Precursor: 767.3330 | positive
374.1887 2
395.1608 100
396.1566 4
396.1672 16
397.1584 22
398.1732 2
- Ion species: [2M+Na]+
- What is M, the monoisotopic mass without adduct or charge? 372.1717
- MolecularFormula: C20H25ClN4O
- What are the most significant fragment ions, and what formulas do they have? 395.1608 C20H25ClN4NaO+
- Instrument: Bruker timsTOF Pro 2
- CE: 60 eV
- Collision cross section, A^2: 268.8
